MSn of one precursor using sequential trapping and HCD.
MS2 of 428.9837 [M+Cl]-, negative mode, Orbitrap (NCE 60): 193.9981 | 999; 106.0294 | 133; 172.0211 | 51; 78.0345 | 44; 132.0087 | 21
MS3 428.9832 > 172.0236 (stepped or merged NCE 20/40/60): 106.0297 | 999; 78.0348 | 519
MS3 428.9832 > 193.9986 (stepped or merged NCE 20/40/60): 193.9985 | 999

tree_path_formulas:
C15H8Cl2F5N2O3- -(C8H4ClF2NO3)-> C7H4ClF3N-
Formula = C15H8ClF5N2O3
Smiles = O=C(Nc1ccc2c(c1)OC(F)(F)O2)Nc1ccc(Cl)c(C(F)(F)F)c1
